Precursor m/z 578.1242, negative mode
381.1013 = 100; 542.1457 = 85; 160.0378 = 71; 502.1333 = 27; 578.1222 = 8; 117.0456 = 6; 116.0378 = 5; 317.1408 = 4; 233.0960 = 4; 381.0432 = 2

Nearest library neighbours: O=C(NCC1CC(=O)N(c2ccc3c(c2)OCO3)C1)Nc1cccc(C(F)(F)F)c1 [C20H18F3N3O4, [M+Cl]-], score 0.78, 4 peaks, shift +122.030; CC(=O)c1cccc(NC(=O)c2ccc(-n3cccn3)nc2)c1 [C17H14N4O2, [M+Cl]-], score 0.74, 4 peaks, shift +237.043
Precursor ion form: [M+Cl]-
Write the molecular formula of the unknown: C26H24F3N5O3S
Compound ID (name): PTUPB
Annotation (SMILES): c1cccc(-c2cc(CCCNC(=O)Nc3ccc(C(F)(F)F)cc3)nn2-c2ccc(S(N)(=O)=O)cc2)c1
Which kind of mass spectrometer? Orbitrap ID-X
Energy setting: stepped or merged NCE 20/30/60
